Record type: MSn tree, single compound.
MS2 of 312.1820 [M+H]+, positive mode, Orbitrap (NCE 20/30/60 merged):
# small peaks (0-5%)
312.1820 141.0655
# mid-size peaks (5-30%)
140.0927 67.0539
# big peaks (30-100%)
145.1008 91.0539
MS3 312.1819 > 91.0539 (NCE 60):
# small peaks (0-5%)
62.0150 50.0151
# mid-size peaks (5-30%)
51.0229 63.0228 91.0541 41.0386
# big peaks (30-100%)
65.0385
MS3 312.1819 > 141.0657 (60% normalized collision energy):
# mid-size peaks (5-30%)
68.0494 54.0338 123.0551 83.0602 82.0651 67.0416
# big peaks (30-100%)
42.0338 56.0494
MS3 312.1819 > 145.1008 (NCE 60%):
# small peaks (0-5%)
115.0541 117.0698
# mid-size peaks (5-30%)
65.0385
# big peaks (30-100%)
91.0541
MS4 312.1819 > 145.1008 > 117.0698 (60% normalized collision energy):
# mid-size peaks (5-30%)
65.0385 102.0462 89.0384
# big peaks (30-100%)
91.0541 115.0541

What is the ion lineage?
C17H22N5O+ -(C10H15N5O)-> C7H7+
C17H22N5O+ -(C6H9N5O)-> C11H13+ -(C2H4)-> C9H9+
Which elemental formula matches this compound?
C17H21N5O
Inferred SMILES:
O=C(N1CCC(c2nn[nH]n2)C1)C1(c2ccccc2)CCCC1
